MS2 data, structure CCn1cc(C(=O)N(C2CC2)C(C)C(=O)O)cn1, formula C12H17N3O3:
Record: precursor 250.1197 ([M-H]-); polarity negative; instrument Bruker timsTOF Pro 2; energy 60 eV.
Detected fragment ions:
66.000 57
67.030 22
80.036 16
94.029 18
95.061 100
106.017 33
119.024 18
121.039 57
133.027 18
135.055 25
146.038 14
160.052 53
